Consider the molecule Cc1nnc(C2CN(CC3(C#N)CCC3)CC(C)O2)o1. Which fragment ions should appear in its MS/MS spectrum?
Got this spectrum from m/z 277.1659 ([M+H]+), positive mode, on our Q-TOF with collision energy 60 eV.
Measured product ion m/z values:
mz:
65.0384 67.0542 68.0495 70.0653 82.0651 84.0809 94.0653 95.0605 111.0554 112.0760 123.0922 137.1074
norm. int.:
12 34 14 17 10 36 41 34 14 100 10 15
assignment:
[C5H5+] [C5H7+] [C4H6N+] [C4H8N+] [C5H8N+] [C5H10N+] [C6H8N+] [C5H7N2+] [C5H7N2O+] [C6H10NO+] [C7H11N2+] [C8H13N2+]
CCS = 169.7
